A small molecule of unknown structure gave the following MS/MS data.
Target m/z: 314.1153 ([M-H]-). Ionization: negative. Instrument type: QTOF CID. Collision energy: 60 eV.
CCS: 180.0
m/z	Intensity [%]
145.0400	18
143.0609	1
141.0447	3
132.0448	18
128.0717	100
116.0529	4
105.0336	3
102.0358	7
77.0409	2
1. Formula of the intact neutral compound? C16H17N3O4
2. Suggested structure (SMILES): O=C(O)C1CCCCN1C(=O)Cn1ncc2ccccc2c1=O
